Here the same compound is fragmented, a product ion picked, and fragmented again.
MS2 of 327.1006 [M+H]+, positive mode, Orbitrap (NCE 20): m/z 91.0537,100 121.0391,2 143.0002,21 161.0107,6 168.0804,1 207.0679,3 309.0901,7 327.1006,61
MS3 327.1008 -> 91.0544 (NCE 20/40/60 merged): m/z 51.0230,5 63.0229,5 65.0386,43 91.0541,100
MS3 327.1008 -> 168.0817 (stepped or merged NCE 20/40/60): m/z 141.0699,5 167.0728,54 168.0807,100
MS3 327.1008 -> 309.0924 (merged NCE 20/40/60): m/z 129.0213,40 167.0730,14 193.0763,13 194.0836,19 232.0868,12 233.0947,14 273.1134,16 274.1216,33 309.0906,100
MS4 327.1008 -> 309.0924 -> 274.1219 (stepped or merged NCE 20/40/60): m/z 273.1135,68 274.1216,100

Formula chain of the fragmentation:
C17H16ClN4O+ -(C10H9ClN4O)-> C7H7+
C17H16ClN4O+ -(C5H6ClN3O)-> C12H10N+
C17H16ClN4O+ -(H2O)-> C17H14ClN4+ -(Cl)-> C17H14N4+
{"formula": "C17H15ClN4O", "smiles": "n1ccccc1N(Cc1ccccc1)C(=O)c1nn(C)cc1Cl", "name": "N-benzyl-4-chloro-1-methyl-N-(2-pyridinyl)-1H-pyrazole-3-carboxamide"}
